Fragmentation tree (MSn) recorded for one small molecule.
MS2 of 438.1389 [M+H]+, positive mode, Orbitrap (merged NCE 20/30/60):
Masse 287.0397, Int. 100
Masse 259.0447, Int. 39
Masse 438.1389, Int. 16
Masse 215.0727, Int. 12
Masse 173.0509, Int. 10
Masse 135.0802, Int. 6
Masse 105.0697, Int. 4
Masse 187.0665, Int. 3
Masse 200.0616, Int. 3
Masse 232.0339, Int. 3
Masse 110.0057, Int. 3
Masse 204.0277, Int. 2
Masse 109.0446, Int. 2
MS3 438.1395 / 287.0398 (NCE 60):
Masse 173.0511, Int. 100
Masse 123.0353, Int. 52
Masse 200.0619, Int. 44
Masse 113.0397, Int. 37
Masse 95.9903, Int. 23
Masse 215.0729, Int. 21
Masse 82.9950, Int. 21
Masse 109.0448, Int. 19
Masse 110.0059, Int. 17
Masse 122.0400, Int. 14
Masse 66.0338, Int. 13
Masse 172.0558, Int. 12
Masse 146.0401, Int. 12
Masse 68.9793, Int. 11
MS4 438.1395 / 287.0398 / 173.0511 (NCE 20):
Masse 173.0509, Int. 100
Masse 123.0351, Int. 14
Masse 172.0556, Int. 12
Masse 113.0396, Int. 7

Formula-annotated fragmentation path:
C22H21FN5O2S+, minus C9H13NO gives C13H8FN4OS+
1. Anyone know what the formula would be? C22H20FN5O2S
2. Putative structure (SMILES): COc1ccccc1CCNC(=O)CSc1nnc2ccc(-c3ccc(F)cc3)nn12
